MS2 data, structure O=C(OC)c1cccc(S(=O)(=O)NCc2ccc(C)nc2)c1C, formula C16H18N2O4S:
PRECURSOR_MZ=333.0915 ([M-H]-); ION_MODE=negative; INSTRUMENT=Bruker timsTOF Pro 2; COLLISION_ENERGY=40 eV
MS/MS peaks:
333.0921	16
213.0219	20
199.0070	22
185.0366	7
149.0605	100
137.0059	8
134.0373	18
117.0341	10
92.0501	21
64.9696	16
CCS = 180.0
